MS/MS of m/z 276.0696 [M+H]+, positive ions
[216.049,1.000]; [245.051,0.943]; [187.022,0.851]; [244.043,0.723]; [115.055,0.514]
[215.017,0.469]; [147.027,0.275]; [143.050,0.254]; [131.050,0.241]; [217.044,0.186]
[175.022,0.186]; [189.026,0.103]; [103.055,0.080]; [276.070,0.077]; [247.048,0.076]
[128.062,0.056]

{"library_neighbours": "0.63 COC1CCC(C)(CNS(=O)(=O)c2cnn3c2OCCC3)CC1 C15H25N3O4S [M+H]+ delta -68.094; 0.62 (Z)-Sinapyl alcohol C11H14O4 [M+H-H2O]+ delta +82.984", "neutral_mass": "275.0616", "formula": "C14H13NO3S", "fragments": "245.051 C13H11NO2S+, 244.043 C13H10NO2S+, 216.049 C12H10NOS+, 215.017 C12H7O2S+, 187.022 C11H7OS+", "neutral_losses": "CH4O (methanol) to 244.043", "smiles": "CON(C)C(=O)c1cc2c(s1)-c1ccccc1OC2", "name": "N-methoxy-N-methyl-4H-thieno[3,2-c]chromene-2-carboxamide", "instrument": "Bruker timsTOF Pro 2", "collision_energy": "stepped 20/40/60 eV", "ccs": "157.6"}
